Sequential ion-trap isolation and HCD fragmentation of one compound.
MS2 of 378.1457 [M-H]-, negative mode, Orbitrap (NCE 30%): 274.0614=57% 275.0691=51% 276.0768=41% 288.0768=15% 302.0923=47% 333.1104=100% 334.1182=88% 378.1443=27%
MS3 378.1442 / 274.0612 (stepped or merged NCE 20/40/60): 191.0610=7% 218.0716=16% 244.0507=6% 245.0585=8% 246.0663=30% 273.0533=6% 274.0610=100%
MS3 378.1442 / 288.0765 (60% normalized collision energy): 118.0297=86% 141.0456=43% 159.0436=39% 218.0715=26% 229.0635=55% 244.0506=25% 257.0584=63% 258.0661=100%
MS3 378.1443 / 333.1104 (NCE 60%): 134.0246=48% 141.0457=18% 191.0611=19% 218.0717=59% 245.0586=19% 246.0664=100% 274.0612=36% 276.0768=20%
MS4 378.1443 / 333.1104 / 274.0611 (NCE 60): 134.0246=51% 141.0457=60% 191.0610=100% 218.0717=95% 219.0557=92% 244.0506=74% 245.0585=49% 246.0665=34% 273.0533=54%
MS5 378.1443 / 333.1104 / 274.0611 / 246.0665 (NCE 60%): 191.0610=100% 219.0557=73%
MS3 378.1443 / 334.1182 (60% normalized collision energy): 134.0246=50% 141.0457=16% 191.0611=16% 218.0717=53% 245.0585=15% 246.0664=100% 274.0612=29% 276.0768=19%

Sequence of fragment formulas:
C21H20N3O4-, minus C5H12O2 gives C16H8N3O2-
C21H20N3O4-, minus C4H10O2 gives C17H10N3O2-
C21H20N3O4-, minus C2H5O gives C19H15N3O3-, minus C3H7O gives C16H8N3O2-, minus CO gives C15H8N3O-
C21H20N3O4-, minus C2H4O gives C19H16N3O3-
1. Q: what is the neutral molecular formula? C21H21N3O4
2. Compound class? Organoheterocyclic compounds > Diazanaphthalenes > Benzodiazines
3. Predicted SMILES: C#Cc1cccc(Nc2ncnc3cc(OCCOC)c(OCCO)cc23)c1
